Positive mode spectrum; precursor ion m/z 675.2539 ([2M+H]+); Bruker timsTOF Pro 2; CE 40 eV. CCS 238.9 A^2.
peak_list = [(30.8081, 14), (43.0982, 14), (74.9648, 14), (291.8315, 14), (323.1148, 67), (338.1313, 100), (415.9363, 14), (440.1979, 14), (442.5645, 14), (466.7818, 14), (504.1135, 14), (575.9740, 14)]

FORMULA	C19H16FN3O2
RDBE	13
SMILES	O=C(Cc1cccc(F)c1)Nc1cccc(-c2noc(C3CC3)n2)c1
